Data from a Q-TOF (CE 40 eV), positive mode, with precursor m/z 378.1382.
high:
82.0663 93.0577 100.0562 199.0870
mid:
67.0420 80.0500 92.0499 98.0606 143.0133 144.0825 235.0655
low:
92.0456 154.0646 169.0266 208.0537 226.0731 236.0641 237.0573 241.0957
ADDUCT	[M+H]+
NEUTRAL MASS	377.1306
PRECURSOR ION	C19H22ClFN3O2+
FRAGMENTS	199.0870 C12H11N2O+, 93.0577 C6H7N+, 82.0663 C5H8N+
FORMULA	C19H21ClFN3O2
RDBE	10
GROUPS	amide; secondary amine; benzene ring; pyridine; piperidine; aryl chloride
SMILES	O=C(CC1CCNCC1F)Nc1ccc(OCc2cccnc2)c(Cl)c1
